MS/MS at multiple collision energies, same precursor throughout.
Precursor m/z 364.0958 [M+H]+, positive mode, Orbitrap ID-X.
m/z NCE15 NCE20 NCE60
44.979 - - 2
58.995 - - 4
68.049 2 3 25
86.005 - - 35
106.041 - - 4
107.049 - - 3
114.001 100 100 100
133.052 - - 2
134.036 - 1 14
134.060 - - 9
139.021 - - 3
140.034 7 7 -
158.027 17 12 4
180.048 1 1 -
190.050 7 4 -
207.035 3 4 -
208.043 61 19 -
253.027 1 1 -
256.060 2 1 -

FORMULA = C16H17N3O5S
SMILES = CC1=C(C(=O)O)N2C(=O)C(NC(=O)C(N)c3ccc(O)cc3)C2SC1
NAME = cefadroxil
